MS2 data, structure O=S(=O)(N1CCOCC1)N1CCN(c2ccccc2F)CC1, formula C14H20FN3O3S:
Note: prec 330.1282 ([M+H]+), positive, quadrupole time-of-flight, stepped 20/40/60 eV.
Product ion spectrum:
| MZ | I(rel) | Ion |
| ----- | ----- | ----- |
| 91.0549 | 3 |  |
| 122.0410 | 4 | C7H5FN+ |
| 123.0484 | 3 |  |
| 124.0561 | 3 | C7H7FN+ |
| 138.0722 | 100 | C8H9FN+ |
| 150.0719 | 3 | C9H9FN+ |
| 152.0876 | 6 | C9H11FN+ |
| 177.0832 | 4 | C10H10FN2+ |
| 179.0988 | 63 | C10H12FN2+ |
| 243.0605 | 42 | C10H12FN2O2S+ |
| 245.0574 | 3 |  |
| 330.1289 | 28 | C14H21FN3O3S+ |
Ion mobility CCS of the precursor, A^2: 169.6
